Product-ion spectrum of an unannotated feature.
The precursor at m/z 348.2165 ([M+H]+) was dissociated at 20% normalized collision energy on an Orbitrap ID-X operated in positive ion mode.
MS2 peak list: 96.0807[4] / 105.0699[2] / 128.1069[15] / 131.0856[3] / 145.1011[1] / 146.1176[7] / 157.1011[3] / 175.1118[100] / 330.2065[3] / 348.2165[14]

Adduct [M+H]+ -> M = 348.2165 - 1.0073 = 347.2092 Da
12 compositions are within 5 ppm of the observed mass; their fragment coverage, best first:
C20H29NO4 -1.3 ppm, 100%
C13H29N7O2S -3.2 ppm, 23%
C14H30N5O3P +1.7 ppm, 21%
The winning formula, C20H29NO4, shows a -1.3 ppm deviation and RDBE 7.
Peak-by-peak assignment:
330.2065 C20H28NO3+, loss of water (H2O)
175.1118 C12H15O+, loss of C8H15NO3
146.1176 C7H16NO2+, loss of C13H14O2
128.1069 C7H14NO+, loss of C13H16O3
96.0807 C6H10N+, loss of C14H20O4
Product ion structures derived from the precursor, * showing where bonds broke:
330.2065 *C1(COC)CCN(C(=O)C2(c3ccc(C)cc3)CCOCC2)CC1
175.1118 *C1(c2ccc(C)cc2)CCOCC1
146.1176 *N1CCC(O)(COC)CC1
128.1069 *N1CCC(*)(COC)CC1
The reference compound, COCC1(O)CCN(C(=O)C2(c3ccc(C)cc3)CCOCC2)CC1, has the formula C20H29NO4.
